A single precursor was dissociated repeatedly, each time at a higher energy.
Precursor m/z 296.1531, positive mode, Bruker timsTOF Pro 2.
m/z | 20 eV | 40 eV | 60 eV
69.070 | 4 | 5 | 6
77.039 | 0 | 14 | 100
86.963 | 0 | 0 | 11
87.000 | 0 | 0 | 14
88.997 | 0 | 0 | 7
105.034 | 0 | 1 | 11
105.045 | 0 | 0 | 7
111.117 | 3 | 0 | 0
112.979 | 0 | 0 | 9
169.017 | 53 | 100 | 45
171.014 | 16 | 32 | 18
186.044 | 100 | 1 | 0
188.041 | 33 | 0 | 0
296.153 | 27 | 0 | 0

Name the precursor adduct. [M+H]+
Deduce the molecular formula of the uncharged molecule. C15H22ClN3O
What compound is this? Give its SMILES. C(=O)(NC1CCCCCCC1)c1[nH]nc(C2CC2)c1Cl
